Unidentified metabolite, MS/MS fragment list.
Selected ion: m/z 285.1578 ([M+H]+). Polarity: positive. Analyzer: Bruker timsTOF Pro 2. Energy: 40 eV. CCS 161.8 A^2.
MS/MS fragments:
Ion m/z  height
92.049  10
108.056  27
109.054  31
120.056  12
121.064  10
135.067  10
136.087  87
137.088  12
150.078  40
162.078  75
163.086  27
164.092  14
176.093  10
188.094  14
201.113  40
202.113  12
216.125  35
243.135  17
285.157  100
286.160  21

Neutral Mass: 284.1498
Precursor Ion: C13H17N8+
Fragments: 216.125 C11H14N5+, 201.113 C11H13N4+, 164.092 C7H10N5+, 163.086 C7H9N5+, 162.078 C7H8N5+, 150.078 C6H8N5+, 136.087 C7H10N3+, 108.056 C5H6N3+
Formula: C13H16N8
Rdbe: 10
Groups: aniline nitrogen; piperidine; pyrimidine
Smiles: Cc1cc(N2CCCC(c3nnc[nH]3)C2)n2ncnc2n1
